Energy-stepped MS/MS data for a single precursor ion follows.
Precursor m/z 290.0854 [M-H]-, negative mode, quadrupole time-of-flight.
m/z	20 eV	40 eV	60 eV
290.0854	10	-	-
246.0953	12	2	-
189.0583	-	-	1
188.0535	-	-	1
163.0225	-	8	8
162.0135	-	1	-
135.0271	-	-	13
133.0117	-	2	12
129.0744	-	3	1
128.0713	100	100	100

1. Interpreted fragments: 246.0953 C14H16NOS-, 135.0271 C8H7S-, 133.0117 C8H5S-, 128.0713 C6H10NO2-
2. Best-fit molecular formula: C15H17NO3S
3. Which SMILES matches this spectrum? O=C(O)C1CCCCN1C(=O)C1CSc2ccccc21
